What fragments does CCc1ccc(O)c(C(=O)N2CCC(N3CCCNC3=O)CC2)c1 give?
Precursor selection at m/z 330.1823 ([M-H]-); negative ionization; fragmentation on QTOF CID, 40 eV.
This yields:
99.0563;100 [C4H7N2O-], 119.0490;2, 121.0640;7, 146.0623;3 [C9H8NO-], 149.0591;5, 164.0714;84 [C9H10NO2-], 176.1104;2 [C11H14NO-], 197.0880;3, 230.1180;31 [C14H16NO2-], 259.1468;7 [C15H19N2O2-], 285.1628;2 [C17H21N2O2-], 287.1799;15 [C17H23N2O2-], 330.1812;22
